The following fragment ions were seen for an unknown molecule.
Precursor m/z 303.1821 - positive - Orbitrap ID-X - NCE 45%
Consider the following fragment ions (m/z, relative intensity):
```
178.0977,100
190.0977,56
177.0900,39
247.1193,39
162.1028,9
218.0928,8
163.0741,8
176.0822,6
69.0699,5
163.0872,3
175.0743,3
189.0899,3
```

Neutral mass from [M+H]+: 303.1821 - 1.0073 = 302.1748 Da.
Q: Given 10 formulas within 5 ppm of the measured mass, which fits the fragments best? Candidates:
C8H24ClFN8O +0.9 ppm, 18%
C16H22N4O2 +1.8 ppm, 100%
C16H30OS2 +3.4 ppm, 16%
Most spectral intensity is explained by C16H22N4O2; it sits at +1.8 ppm with RDBE 8.
Fragment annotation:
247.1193 C12H15N4O2+, loss of C4H8
218.0928 C11H12N3O2+, loss of C5H11N
190.0977 C10H12N3O+, loss of C6H11NO
178.0977 C9H12N3O+, loss of C7H11NO
162.1028 C9H12N3+, loss of C7H11NO2
Substructures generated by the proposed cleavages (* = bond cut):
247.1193 *CN(*)C(=O)COc1nn(C)c2nc(C)cc(C)c12
218.0928 *C(=O)COc1nn(C)c2nc(C)cc(C)c12
190.0977 *COc1nn(C)c2nc(C)cc(C)c12
178.0977 *Oc1nn(C)c2nc(C)cc(C)c12
Formula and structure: C16H22N4O2; Cc1cc(C)c2c(OCC(=O)N3CCC3(C)C)nn(C)c2n1
